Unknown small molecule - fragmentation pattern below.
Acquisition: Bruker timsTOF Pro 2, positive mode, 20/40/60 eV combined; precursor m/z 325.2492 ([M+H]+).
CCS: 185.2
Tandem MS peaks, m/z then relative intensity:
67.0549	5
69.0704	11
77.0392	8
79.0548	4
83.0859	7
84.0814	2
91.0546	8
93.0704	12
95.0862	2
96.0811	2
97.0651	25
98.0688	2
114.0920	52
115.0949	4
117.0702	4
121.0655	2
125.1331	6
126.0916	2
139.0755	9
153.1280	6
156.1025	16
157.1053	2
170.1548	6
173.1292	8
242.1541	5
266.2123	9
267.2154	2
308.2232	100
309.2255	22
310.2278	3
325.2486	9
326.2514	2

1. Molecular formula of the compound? C18H32N2O3
2. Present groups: amide
3. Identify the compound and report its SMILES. CC1(C)CCCC(CC(=O)NC(CC(N)=O)C2CCOCC2)C1
4. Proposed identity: 3-[2-(3,3-dimethylcyclohexyl)acetamido]-3-(oxan-4-yl)propanamide
